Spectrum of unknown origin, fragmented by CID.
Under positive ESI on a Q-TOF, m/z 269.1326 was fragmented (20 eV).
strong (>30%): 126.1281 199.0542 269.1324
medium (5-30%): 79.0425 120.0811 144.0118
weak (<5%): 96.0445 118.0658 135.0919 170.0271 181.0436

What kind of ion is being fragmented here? [M+H]+. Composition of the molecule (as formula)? C13H20N2O2S. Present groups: sulfonamide, pyridine. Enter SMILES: N(C1CC1)(C(C)C(C)C)S(=O)(=O)c1cccnc1.
